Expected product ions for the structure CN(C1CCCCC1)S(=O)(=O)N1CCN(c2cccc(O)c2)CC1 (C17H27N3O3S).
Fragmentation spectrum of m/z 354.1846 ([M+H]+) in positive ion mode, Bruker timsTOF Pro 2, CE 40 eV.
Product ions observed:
strong (>30%): 179.1185 136.0762 177.1028
medium (5-30%): 150.0915 148.0761
weak (<5%): 122.0601 83.0856 175.0871
